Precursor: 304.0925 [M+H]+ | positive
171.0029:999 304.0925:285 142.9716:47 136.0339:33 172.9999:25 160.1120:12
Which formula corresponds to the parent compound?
C17H18ClNS
Please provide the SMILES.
Clc1ccc(SCCN2CCc3ccccc3C2)cc1
Instrument:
Orbitrap ID-X
Energy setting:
20% (normalized)
